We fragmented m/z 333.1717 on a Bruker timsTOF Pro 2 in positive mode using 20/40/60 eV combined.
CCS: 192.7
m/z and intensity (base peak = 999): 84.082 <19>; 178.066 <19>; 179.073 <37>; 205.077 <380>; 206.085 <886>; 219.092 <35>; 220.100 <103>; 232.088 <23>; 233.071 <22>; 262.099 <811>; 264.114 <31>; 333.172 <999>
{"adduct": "[M+H]+", "fragments": "264.114 C16H14N3O+, 262.099 C16H12N3O+, 206.085 C14H10N2+, 205.077 C14H9N2+", "formula": "C20H20N4O", "name": "N,N-dimethyl-1-[2-(pyridin-4-yl)quinoline-4-carbonyl]azetidin-3-amine", "smiles": "c1cccc2c(C(=O)N3CC(N(C)C)C3)cc(-c3ccncc3)nc12"}
